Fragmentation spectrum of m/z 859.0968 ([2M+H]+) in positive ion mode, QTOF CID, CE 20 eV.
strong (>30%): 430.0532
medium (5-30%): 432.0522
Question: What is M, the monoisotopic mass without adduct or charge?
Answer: 429.0453
Question: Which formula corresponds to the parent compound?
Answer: C19H15N3O5S2
